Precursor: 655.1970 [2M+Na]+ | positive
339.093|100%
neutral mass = 316.1035
formula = C14H15F3N2O3
instrument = Bruker timsTOF Pro 2
collision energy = 40 eV
ccs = 241.5
